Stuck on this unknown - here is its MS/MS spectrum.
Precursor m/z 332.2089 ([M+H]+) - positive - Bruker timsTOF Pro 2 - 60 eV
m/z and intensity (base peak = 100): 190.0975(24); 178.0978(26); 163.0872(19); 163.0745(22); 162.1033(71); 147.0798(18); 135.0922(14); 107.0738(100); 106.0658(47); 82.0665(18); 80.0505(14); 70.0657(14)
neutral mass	331.2008
precursor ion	C17H26N5O2+
fragments	190.0975 C10H12N3O+; 178.0978 C9H12N3O+; 162.1033 C9H12N3+; 135.0922 C8H11N2+; 107.0738 C7H9N+; 106.0658 C7H8N+; 82.0665 C5H8N+; 70.0657 C4H8N+
formula	C17H25N5O2
rdbe	8
groups	amide; secondary amine; pyridine; piperidine; pyrazole
smiles	Cc1cc(C)c2c(OCC(=O)N(C)C3CCNCC3)nn(C)c2n1
